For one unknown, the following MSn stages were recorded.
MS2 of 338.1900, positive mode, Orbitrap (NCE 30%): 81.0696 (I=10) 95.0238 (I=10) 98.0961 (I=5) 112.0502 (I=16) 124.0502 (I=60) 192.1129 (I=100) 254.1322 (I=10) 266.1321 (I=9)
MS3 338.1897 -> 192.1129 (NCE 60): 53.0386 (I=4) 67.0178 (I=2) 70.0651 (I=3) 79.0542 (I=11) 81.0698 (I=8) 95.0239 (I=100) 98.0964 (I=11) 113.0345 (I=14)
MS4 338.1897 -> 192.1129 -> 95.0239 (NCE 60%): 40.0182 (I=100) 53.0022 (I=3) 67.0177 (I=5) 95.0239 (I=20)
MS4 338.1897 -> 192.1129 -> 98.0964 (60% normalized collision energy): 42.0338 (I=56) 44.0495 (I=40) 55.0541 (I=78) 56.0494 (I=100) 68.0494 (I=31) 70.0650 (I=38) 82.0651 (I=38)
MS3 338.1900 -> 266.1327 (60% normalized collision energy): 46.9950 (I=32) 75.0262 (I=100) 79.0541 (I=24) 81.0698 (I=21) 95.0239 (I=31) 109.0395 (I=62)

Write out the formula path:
C17H28N3O2S+ -(C7H14OS)-> C10H14N3O+ -(C6H11N)-> C4H3N2O+
C17H28N3O2S+ -(C7H14OS)-> C10H14N3O+ -(C4H2N2O)-> C6H12N+
C17H28N3O2S+ -(C4H8O)-> C13H20N3OS+
1. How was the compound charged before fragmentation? [M+H]+
2. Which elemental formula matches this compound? C17H27N3O2S
3. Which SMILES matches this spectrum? CCSC1CCCCN(C(=O)c2ccn(C3CCOCC3)n2)C1
